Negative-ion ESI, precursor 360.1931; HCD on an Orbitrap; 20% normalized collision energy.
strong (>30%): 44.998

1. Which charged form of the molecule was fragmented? [M+HCOO]-
2. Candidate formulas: C18H25N3O2 (+0.7 ppm), C8H23F2N9O2 (+2.0 ppm), C13H28F3N3S (-2.2 ppm), C15H26FN3O3 (-2.9 ppm); 11 CHNOPSFCl formulas within 5 ppm
3. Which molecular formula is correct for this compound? C18H25N3O2
4. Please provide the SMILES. C1(=O)C(NC(=O)NC2CCCC2)CCN1c1ccc(C)c(C)c1
5. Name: 1-CYCLOPENTYL-3-[1-(3,4-DIMETHYLPHENYL)-2-OXOPYRROLIDIN-3-YL]UREA
